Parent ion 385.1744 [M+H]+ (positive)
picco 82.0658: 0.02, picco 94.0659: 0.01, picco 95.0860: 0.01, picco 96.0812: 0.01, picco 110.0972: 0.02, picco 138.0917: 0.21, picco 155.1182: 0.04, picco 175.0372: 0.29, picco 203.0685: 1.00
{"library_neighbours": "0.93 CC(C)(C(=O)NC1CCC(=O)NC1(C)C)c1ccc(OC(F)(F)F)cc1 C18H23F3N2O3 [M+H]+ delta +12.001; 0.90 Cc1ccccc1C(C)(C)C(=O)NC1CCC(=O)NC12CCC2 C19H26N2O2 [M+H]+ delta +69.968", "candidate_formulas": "C11H25ClF4N6O2 (+2.0 ppm), C19H23F3N2O3 (+2.7 ppm), C13H25FN4O8 (+3.9 ppm), C14H30ClN4O4P (-5.7 ppm); 91 CHNOPSFCl formulas within 10 ppm", "formula": "C19H23F3N2O3", "fragments": "203.0685 C10H10F3O+; 155.1182 C8H15N2O+; 138.0917 C8H12NO+", "smiles": "CC(C)(C(=O)NC1CCC(=O)NC12CCC2)c1ccc(OC(F)(F)F)cc1", "name": "2-methyl-N-{6-oxo-5-azaspiro[3.5]nonan-9-yl}-2-[4-(trifluoromethoxy)phenyl]propanamide", "instrument": "Bruker timsTOF Pro 2", "collision_energy": "40 eV", "ccs": "186.1"}
